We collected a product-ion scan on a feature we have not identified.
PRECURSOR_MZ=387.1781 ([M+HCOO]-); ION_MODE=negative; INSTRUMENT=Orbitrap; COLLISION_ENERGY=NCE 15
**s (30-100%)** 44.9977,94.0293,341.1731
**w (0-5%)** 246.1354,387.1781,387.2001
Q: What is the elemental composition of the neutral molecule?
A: C17H22N6O2
Q: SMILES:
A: Cc1nc2n(n1)CC(NC(=O)N1CCC(Oc3ccncc3)C1)CC2
